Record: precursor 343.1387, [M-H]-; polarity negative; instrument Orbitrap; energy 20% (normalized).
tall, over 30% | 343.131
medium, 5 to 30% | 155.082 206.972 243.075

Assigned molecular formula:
C15H19F3N4O2
Key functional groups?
lactam; urea; pyridine; piperazine; trifluoromethyl
Structure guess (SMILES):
CC(C)CNC(=O)N1CCN(c2ccnc(C(F)(F)F)c2)C(=O)C1
